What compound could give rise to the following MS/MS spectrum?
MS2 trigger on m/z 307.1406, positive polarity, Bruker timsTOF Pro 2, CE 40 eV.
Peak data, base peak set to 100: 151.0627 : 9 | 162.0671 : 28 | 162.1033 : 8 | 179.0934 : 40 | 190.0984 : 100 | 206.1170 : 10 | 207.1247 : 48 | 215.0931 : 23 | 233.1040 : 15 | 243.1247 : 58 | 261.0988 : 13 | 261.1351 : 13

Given [M+H]+, one obtains M = 307.1406 - 1.0073 = 306.1333 Da.
28 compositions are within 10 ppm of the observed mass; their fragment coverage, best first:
C14H18N4O4 +1.7 ppm, 100%
C12H15FN8O -6.4 ppm, 97%
C10H22F3N2O3P +4.3 ppm, 95%
Top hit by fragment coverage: C14H18N4O4 [+1.7 ppm, RDBE 8]
Assigned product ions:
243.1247 C13H15N4O+, loss of CH4O3
233.1040 C11H13N4O2+, loss of C3H6O2
215.0931 C11H11N4O+, loss of C3H8O3
207.1247 C10H15N4O+, loss of C4H4O3
190.0984 C10H12N3O+, loss of C4H7NO3
179.0934 C8H11N4O+, loss of C6H8O3
162.0671 C8H8N3O+, loss of C6H11NO3
Structural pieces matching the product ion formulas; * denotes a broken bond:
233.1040 *C(=O)Nc1ccc2c(n1)n(CC)c(=O)n2CC
207.1247 *Nc1ccc2c(n1)n(CC)c(=O)n2CC
190.0984 *c1ccc2c(n1)n(CC)c(=O)n2CC
Which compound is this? 3-({1,3-diethyl-2-oxo-1H,2H,3H-imidazo[4,5-b]pyridin-5-yl}carbamoyl)propanoic acid, C14H18N4O4, SMILES C(C)n1c(=O)n(CC)c2nc(NC(=O)CCC(=O)O)ccc21.
